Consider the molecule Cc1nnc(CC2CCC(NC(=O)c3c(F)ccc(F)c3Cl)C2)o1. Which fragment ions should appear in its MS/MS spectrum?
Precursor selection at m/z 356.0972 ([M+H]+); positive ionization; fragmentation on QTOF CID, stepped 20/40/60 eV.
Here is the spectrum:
(96.9845 0.03),(99.0557 0.22) C4H7N2O+,(146.9815 0.19) C6H2ClF2+,
(165.1028 0.98),(174.9770 0.86) C7H2ClF2O+,(192.0031 0.09) C7H5ClF2NO+,
(231.0134 0.02),(356.0980 1.00) C16H17ClF2N3O2+
